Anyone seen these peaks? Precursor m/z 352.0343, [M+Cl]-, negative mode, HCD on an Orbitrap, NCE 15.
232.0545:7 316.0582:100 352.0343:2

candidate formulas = C15H15N3OS2 (-2.4 ppm), C16H16NO2PS (+3.0 ppm), C12H16NO7P (-4.9 ppm), C8H12F4N5O2P (-5.0 ppm); 34 CHNOPSFCl formulas within 5 ppm
formula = C15H15N3OS2
fragments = 316.0582 C15H14N3OS2-, 232.0545 C11H10N3OS-
smiles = OC(CNc1nc2cnccc2s1)(c1cccs1)C1CC1
name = 1-cyclopropyl-2-({[1,3]thiazolo[4,5-c]pyridin-2-yl}amino)-1-(thiophen-2-yl)ethan-1-ol
